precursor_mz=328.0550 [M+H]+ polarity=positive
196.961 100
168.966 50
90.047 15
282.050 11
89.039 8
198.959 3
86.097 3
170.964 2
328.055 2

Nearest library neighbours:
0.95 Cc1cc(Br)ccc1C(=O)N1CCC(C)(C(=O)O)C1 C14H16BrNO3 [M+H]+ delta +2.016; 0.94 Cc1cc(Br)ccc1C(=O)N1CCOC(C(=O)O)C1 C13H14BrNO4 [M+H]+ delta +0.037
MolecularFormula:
C14H18BrNO3
Ion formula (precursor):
C14H19BrNO3+
Candidate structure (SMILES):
Cc1cc(Br)cc(C(=O)NC(CC(C)C)C(=O)O)c1
Instrument:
Bruker timsTOF Pro 2
Collision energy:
20/40/60 eV combined
Collision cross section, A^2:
170.3
